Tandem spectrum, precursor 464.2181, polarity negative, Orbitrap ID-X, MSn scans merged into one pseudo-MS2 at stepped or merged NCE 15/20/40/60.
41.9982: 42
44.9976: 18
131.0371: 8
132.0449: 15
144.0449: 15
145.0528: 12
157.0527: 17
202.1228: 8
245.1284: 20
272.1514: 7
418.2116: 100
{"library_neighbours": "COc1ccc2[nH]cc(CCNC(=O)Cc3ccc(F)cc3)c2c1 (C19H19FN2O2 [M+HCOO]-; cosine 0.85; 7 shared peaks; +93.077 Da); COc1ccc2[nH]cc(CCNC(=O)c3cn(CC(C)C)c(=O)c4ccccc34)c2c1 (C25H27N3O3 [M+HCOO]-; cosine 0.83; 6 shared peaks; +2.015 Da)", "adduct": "[M+HCOO]-", "neutral_mass": "419.2209", "formula": "C25H29N3O3", "fragments": "418.2116 C25H28N3O3-; 245.1284 C14H17N2O2-; 157.0527 C10H7NO-; 145.0528 C9H7NO-; 144.0449 C9H6NO-; 132.0449 C8H6NO-; 131.0371 C8H5NO-; 41.9982 CNO-", "class": "Carboxylic acids and derivatives", "name": "EiM08-27871", "smiles": "c12ccc(OC)cc1c(CCNC(=O)C(CC(C)C)N1Cc3ccccc3C1=O)c[nH]2"}
